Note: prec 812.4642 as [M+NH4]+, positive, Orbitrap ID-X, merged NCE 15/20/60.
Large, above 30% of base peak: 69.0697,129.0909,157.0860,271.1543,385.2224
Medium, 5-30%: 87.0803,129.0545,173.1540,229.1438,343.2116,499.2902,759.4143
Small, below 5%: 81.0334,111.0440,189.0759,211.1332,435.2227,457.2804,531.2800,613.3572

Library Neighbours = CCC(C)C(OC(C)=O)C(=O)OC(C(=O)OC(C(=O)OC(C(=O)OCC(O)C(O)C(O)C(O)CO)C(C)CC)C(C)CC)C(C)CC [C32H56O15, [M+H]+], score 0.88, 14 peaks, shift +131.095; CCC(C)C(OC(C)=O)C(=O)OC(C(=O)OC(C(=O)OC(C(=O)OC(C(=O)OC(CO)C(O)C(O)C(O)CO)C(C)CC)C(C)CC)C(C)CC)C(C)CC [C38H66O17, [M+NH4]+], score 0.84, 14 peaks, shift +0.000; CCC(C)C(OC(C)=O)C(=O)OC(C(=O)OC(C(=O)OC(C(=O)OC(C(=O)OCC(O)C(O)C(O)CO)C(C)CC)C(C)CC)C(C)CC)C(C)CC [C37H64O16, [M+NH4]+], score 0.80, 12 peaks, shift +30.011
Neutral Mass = 794.4300
Formula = C38H66O17
Fragments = 759.4143 C38H63O15+; 499.2902 C26H43O9+; 385.2224 C20H33O7+; 343.2116 C18H31O6+; 271.1543 C14H23O5+; 157.0860 C8H13O3+; 129.0909 C7H13O2+; 69.0697 C5H9+
Class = Hexacarboxylic acids and derivatives
Smiles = C(OC(=O)C(OC(=O)C(OC(C)=O)C(C)CC)C(C)CC)(C(=O)OC(C(=O)OC(C(=O)OCC(O)C(O)C(O)C(O)CO)C(C)CC)C(C)CC)C(C)CC
